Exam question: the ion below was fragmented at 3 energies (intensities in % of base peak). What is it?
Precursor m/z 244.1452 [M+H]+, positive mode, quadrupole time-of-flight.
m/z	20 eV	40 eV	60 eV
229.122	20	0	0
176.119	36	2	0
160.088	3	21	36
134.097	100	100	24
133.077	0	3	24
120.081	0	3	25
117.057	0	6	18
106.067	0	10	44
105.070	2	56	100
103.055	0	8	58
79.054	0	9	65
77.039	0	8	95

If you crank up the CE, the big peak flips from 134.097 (C9H12N+) to 105.070 (C8H9+).
1. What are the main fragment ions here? 229.122 C13H15N3O+; 176.119 C10H14N3+; 160.088 C9H10N3+; 134.097 C9H12N+; 120.081 C8H10N+; 117.057 C8H7N+; 106.067 C7H8N+; 105.070 C8H9+
2. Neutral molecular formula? C14H17N3O
3. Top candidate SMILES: Cc1cccc(C)c1NCc1noc(C2CC2)n1
4. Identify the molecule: N-[(5-cyclopropyl-1,2,4-oxadiazol-3-yl)methyl]-2,6-dimethylaniline
